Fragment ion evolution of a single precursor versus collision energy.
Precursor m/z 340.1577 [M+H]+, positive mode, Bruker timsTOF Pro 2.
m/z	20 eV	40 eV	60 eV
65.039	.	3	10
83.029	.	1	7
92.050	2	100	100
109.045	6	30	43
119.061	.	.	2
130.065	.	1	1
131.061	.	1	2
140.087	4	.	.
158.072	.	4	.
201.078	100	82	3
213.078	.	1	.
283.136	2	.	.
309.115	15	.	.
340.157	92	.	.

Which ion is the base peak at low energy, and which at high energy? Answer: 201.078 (C10H9N4O+) and 92.050 (C6H6N+), respectively.
Fragments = 309.115 C17H14FN4O+; 201.078 C10H9N4O+; 109.045 C7H6F+; 92.050 C6H6N+
Formula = C18H18FN5O
Smiles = CN(Cc1ccc(F)cc1)C(=O)Nc1cnn(Cc2ccccn2)c1
